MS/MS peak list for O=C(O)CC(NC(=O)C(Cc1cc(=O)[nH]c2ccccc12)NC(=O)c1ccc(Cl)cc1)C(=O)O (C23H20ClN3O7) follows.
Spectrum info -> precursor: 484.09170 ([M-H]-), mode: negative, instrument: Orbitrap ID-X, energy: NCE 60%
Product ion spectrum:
Product m/z   Abundance  annotation
===================================
   41.99795        0.56        CNO-
   71.01308        0.54
   88.03944        0.29
  115.00277        0.26
  132.02925        0.17
  154.00543        0.25
  158.05980        0.47
  170.05986        1.00
  172.07547        0.43
  198.09111        0.15
  213.06522        0.59
